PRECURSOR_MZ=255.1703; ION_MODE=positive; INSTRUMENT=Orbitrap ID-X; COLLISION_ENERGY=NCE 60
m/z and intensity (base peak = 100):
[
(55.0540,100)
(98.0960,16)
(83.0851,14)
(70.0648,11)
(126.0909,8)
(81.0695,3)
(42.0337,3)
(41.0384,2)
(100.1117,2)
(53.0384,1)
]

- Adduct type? [M+H]+
- From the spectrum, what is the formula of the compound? C13H22N2O3
- Canonical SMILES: CC1CCCCN1C(=O)N(CCC(=O)O)C1CC1
